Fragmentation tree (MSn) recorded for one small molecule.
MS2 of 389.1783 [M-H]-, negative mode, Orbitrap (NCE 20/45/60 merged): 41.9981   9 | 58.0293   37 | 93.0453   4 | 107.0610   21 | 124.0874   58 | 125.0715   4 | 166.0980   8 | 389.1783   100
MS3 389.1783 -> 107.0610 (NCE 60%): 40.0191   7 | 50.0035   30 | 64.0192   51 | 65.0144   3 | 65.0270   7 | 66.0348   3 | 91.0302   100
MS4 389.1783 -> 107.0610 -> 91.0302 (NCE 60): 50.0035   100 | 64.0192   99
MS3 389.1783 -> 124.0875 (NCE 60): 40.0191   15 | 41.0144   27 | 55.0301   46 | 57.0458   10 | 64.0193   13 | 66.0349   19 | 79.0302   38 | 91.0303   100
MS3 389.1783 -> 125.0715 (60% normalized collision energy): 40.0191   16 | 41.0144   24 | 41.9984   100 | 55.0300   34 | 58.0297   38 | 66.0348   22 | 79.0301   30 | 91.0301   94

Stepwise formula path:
C23H22FN4O- -(C17H15FN2O)-> C6H7N2- -(CH4)-> C5H3N2-
C23H22FN4O- -(C17H12FNO)-> C6H10N3-
What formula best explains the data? C23H23FN4O
Candidate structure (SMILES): Cn1cc(CCNC(=O)CCc2c(-c3ccccc3)[nH]c3ccc(F)cc23)cn1
